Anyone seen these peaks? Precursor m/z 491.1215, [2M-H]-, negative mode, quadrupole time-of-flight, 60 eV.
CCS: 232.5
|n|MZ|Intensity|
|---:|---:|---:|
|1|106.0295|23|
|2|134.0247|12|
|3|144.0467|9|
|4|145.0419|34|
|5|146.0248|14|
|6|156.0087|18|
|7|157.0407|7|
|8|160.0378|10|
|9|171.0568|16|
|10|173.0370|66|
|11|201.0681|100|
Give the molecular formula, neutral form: C12H10N2O4
Fragment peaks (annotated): 201.0681 C11H9N2O2-, 173.0370 C9H5N2O2-, 171.0568 C10H7N2O-, 156.0087 C9H2NO2-, 145.0419 C8H5N2O-
What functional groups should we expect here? carboxylic acid; benzene ring; pyrazole
Structure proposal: c1cc(-c2cc(C(=O)O)n[nH]2)cc2c1OCCO2
